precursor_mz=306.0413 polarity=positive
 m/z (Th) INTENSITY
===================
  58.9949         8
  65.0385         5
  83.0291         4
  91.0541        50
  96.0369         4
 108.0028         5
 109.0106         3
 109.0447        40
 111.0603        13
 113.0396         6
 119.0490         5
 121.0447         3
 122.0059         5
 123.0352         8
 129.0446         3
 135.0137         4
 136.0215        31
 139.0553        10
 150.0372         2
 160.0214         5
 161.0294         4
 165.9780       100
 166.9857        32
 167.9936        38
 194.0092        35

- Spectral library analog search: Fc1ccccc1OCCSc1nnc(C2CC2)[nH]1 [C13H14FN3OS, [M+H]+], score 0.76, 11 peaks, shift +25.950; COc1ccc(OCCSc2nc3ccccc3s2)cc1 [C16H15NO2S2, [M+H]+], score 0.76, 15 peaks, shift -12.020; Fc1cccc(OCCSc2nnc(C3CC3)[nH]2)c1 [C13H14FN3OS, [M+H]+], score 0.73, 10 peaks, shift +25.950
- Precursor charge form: [M+H]+
- Neutral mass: 305.0344
- Formula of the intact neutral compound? C15H12FNOS2
- Which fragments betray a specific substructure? 109.0447 = fluorobenzyl
- Annotated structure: Fc1ccccc1OCCSc1nc2ccccc2s1
- State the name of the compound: Bernzothiazole, 2-[2-(2-fluorophenoxy)ethylthio]-
- Instrument: Orbitrap ID-X
- CE: 60% (normalized)
